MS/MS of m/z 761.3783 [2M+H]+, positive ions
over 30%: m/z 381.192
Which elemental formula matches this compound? C21H24N4O3
MS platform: Bruker timsTOF Pro 2
Which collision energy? 20 eV
Collision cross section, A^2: 275.5
